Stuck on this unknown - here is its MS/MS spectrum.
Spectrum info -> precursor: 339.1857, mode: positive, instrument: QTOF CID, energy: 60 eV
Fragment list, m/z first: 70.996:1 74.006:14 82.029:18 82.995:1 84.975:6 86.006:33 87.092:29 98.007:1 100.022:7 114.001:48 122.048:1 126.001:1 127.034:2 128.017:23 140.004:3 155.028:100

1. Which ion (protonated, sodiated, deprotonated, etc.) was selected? [M+H]+
2. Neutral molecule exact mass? 338.1776
3. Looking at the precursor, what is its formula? C16H27N4O2S+
4. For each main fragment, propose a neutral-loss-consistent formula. 155.028 C6H7N2OS+; 128.017 C5H6NOS+; 100.022 C4H6NS+; 87.092 C4H11N2+; 82.029 C4H4NO+
5. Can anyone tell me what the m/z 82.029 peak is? C4H4NO+
6. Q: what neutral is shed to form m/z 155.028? C10H20N2O
7. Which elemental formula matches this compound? C16H26N4O2S
8. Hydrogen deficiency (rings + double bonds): 6
9. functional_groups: amide; aniline nitrogen; piperazine
10. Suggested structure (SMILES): CNc1snc(C)c1C(=O)N1CCN(C(=O)CC(C)(C)C)CC1
